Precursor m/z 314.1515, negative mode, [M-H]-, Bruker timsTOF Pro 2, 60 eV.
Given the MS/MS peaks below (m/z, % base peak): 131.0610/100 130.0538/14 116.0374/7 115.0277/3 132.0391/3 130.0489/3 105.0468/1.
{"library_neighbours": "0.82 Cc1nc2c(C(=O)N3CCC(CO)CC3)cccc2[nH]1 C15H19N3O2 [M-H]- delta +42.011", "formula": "C17H21N3O3", "precursor_ion": "C17H20N3O3-", "fragments": "131.0610 C8H7N2-; 130.0538 C8H6N2-", "smiles": "Cc1ccn2cc(C(=O)NC3(CC(=O)O)CCCCC3)nc2c1"}
